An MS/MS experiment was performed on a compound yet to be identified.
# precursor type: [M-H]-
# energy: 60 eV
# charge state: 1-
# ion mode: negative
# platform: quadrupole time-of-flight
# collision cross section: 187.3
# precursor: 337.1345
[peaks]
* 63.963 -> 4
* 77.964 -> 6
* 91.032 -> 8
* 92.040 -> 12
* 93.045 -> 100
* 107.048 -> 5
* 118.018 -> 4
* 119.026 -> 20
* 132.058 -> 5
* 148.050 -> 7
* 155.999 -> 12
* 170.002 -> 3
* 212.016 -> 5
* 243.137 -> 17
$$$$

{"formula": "C15H22N4O3S", "smiles": "CNS(=O)(=O)c1ccc(NC(=O)N2CCC3CCCCC32)nc1"}
